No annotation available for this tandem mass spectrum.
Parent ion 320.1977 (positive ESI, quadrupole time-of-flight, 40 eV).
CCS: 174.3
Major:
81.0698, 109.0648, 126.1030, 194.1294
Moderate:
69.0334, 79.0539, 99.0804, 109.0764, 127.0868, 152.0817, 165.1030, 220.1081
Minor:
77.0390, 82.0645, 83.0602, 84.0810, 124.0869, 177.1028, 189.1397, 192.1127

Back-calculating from [M+H]+, 320.1977 - 1.0073 yields a neutral mass of 319.1904 Da.
Candidates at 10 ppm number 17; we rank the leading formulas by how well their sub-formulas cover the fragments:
C17H25N3O3 +2.6 ppm, 100%
C11H26N7O2P +5.8 ppm, 100%
C10H22FN9O2 +7.4 ppm, 100%
C10H25N9OS +0.5 ppm, 99%
C15H22FN7 -5.2 ppm, 98%
Tie-break: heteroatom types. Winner C17H25N3O3 (+2.6 ppm, RDBE 7); runner-up C11H26N7O2P needs more element kinds.
What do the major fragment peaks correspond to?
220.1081 C11H14N3O2+, loss of C6H12O
194.1294 C10H16N3O+, loss of C7H10O2
165.1030 C9H13N2O+, loss of C8H13NO2
126.1030 C6H12N3+, loss of C11H14O3
109.0764 C6H9N2+, loss of C11H17NO3
109.0648 C7H9O+, loss of C10H17N3O2
99.0804 C6H11O+, loss of C11H15N3O2
81.0698 C6H9+, loss of C11H17N3O3
79.0539 C6H7+, loss of C11H19N3O3
It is 1-[3-(5-cyclopropyl-1,2,4-oxadiazol-3-yl)piperidine-1-carbonyl]cyclohexan-1-ol, C17H25N3O3; SMILES string O=C(N1CCCC(c2noc(C3CC3)n2)C1)C1(O)CCCCC1.
